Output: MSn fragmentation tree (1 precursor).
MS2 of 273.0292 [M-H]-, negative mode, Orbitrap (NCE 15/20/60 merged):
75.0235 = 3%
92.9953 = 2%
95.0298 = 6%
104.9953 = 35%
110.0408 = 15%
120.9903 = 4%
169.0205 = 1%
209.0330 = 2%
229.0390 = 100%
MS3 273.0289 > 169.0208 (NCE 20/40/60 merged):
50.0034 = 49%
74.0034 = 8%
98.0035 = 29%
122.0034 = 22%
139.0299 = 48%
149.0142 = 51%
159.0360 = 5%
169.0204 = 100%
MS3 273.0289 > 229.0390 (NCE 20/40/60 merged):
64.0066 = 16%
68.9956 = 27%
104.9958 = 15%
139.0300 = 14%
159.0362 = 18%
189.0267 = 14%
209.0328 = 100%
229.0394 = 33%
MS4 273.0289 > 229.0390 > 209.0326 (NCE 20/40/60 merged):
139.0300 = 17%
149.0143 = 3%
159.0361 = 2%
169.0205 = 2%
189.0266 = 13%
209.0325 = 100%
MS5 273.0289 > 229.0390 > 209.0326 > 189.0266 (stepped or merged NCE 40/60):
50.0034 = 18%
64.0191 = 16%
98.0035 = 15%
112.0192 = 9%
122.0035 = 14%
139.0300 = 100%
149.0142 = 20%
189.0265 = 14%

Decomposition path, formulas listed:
C11H5F4N2O2- -(CH3F3O2)-> C10H2FN2-
C11H5F4N2O2- -(CO2)-> C10H5F4N2- -(FH)-> C10H4F3N2- -(FH)-> C10H3F2N2-
1. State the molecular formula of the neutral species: C11H6F4N2O2
2. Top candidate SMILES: c1ccc(F)c(-n2ncc(C(=O)O)c2C(F)(F)F)c1
